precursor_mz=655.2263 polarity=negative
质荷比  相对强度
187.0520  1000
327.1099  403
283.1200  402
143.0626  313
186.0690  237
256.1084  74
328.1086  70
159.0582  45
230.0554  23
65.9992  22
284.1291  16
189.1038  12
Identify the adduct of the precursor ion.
[2M-H]-
Top-ranked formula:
C16H16N4O4
Best-matching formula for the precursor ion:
C32H31N8O8-
Determine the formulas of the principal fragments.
327.1099 C16H15N4O4-, 283.1200 C15H15N4O2-, 187.0520 C10H7N2O2-
Connectivity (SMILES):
O=C(NC1CC(=O)N(C)C1)c1cc(C(=O)O)nn1-c1ccccc1
MS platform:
Bruker timsTOF Pro 2
Energy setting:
40 eV
CCS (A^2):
235.1
